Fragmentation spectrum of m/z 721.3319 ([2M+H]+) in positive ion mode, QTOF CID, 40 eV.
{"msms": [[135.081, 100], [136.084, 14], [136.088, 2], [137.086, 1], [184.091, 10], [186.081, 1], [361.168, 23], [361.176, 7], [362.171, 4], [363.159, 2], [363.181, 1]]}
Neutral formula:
C18H24N4O2S
Functional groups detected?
methoxy; urea; benzene ring; piperazine; thiazole
Annotation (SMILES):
COc1ccc(CNC(=O)N2CCN(c3nc(C)cs3)CC2)cc1C
